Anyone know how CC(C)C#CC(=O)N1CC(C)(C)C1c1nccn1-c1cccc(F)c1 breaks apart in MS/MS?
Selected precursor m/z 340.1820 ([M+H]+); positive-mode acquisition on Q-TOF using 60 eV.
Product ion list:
tall [30-100%]: 109.0456 [C7H6F+] / 136.0567 / 217.1142 [C13H14FN2+]
medium [5-30%]: 94.0658 / 116.0502 / 135.0488 / 163.0676 [C9H8FN2+] / 175.0678 [C10H8FN2+] / 187.0673 [C11H8FN2+] / 201.0828 [C12H10FN2+] / 213.0821 [C13H10FN2+]
short [0-5%]: 67.0547 [C5H7+] / 82.0528 [C4H6N2+] / 82.0655 [C5H8N+] / 83.0294 / 95.0298 [C6H4F+] / 95.0500 [C6H7O+] / 148.0560 / 174.0649 [C9H8N3O+] / 214.0890 [C13H11FN2+]
Ion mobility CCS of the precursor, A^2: 185.4
